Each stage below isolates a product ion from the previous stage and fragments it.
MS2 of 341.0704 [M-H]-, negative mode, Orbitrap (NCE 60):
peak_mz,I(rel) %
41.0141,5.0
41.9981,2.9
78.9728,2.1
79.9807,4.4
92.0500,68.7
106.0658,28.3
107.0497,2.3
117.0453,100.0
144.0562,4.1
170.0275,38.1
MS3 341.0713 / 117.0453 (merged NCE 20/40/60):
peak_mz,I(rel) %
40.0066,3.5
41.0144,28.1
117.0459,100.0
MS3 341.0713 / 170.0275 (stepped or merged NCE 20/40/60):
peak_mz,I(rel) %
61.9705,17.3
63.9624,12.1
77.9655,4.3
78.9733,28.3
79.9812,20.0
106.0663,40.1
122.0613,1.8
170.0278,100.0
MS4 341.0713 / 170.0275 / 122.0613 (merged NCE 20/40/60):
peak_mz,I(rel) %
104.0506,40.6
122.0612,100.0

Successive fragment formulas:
C16H13N4O3S-, minus C9H5N3O gives C7H8NO2S-, minus OS gives C7H8NO-
Question: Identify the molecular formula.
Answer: C16H14N4O3S
Question: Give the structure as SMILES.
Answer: Cc1ccc(S(=O)(=O)NC(=O)c2cnn(-c3ccccc3)n2)cc1
